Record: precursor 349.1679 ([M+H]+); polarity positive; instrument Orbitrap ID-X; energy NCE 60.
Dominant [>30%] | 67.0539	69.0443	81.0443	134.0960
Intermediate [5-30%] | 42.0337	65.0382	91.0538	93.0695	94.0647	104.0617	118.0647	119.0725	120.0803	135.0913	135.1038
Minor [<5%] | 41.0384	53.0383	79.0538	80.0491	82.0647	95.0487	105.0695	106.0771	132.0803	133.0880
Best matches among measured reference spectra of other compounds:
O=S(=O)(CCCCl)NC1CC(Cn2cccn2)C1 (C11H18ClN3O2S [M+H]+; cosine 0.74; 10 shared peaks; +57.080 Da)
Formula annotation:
C17H24N4O2S
Propose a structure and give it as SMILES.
O=S(=O)(NC1CC(Cn2cccn2)C1)c1ccc(C)c(N(C)C)c1
